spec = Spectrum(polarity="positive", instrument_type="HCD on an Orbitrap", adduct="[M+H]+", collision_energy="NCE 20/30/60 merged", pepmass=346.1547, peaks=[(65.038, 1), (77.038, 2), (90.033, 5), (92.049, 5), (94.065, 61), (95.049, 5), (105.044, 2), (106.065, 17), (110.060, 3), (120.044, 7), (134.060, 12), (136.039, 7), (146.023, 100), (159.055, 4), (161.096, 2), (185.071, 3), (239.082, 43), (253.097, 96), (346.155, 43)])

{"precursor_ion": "C21H20N3O2+", "fragments": "253.097 C15H13N2O2+; 239.082 C14H11N2O2+; 146.023 C8H4NO2+; 134.060 C8H8NO+; 120.044 C7H6NO+; 106.065 C7H8N+; 94.065 C6H8N+; 92.049 C6H6N+", "diagnostic_ions": "77.038 = phenyl", "formula": "C21H19N3O2", "name": "3-[(anilinocarbonyl)amino]-N-methyl-N-phenylbenzamide", "smiles": "CN(C(=O)c1cccc(NC(=O)Nc2ccccc2)c1)c1ccccc1"}
